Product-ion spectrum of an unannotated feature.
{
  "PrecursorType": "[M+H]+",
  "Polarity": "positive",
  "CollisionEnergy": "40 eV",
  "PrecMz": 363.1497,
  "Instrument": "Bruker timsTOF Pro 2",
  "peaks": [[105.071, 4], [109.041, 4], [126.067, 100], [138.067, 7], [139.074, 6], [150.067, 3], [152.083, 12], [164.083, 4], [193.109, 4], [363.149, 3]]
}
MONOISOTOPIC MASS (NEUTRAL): 362.1413
Looking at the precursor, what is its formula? C17H23N4O3S+
Top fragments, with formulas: 193.109 C9H13N4O+, 164.083 C8H10N3O+, 152.083 C7H10N3O+, 138.067 C6H8N3O+, 126.067 C5H8N3O+, 109.041 C5H5N2O+, 105.071 C8H9+
What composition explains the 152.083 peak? C7H10N3O+
What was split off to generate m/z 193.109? C8H10O2S
What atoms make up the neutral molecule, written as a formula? C17H22N4O3S
What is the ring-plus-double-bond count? 9
Which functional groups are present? methoxy, aniline nitrogen, sulfonamide, benzene ring, piperazine, pyrimidine
Write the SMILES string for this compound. COc1ccnc(N2CCN(S(=O)(=O)c3cc(C)ccc3C)CC2)n1
